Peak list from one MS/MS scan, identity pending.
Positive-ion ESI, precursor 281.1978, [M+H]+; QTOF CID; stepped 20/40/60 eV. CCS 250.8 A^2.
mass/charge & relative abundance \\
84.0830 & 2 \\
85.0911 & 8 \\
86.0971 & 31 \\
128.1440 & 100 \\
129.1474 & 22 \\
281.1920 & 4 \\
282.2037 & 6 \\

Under [M+H]+, neutral M equals 281.1978 - 1.0073 = 280.1905 Da.
Accurate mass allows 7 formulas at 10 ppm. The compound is C14H24N4O2 (+2.1 ppm, 5 rings plus double bonds).
Product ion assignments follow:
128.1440 C8H18N+, loss of C6H7N3O2
86.0971 C5H12N+, loss of C9H13N3O2
Annotated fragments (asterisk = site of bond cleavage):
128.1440 *NC1(C)C(C)(C)C1(C)C
This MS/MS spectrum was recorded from COc1nn(C)cc1NC(=O)NC1(C)C(C)(C)C1(C)C, which has the formula C14H24N4O2.
